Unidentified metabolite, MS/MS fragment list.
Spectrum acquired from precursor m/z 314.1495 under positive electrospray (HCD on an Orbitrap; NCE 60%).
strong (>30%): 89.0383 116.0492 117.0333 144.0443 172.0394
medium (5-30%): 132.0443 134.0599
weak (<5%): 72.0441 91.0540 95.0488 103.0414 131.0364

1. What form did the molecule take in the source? [M+H]+
2. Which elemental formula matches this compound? C17H19N3O3
3. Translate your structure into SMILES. CN(C)C(=O)C1CCCN1C(=O)c1ocnc1-c1ccccc1
